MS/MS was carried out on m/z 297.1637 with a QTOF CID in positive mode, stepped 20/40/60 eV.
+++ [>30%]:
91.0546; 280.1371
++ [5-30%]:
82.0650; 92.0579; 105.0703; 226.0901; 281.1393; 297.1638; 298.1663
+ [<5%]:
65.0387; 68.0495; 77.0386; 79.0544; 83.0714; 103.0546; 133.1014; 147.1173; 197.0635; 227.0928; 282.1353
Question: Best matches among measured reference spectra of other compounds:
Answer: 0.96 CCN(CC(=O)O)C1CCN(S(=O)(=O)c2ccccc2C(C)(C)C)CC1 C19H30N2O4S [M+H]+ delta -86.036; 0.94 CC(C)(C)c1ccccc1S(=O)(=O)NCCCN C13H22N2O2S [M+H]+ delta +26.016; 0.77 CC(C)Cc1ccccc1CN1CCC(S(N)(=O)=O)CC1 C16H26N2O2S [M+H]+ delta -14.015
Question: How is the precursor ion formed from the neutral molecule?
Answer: [M+H]+
Question: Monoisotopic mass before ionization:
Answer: 296.1558
Question: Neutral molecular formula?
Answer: C15H24N2O2S
Question: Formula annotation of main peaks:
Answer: 280.1371 C15H22NO2S+; 226.0901 C11H16NO2S+; 197.0635 C10H13O2S+; 82.0650 C5H8N+
Question: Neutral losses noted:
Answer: H3N (ammonia) to 280.1371
Question: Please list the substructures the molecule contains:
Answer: primary amine; sulfonamide; benzene ring; piperidine
Question: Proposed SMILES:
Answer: CC(C)(C)c1ccccc1S(=O)(=O)N1CCC(N)CC1
